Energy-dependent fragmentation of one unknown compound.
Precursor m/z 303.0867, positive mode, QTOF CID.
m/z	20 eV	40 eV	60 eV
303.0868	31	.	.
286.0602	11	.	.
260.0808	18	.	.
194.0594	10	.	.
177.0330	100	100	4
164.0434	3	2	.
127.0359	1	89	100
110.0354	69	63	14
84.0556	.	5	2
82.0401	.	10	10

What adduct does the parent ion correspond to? [M+H]+
Which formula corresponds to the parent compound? C12H10F4N4O
Translate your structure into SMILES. O=C(Nc1cc[nH]n1)NC(c1ccc(F)cc1)C(F)(F)F
Q: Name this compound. 3-(1H-pyrazol-3-yl)-1-[(1S)-2,2,2-trifluoro-1-(4-fluorophenyl)ethyl]urea
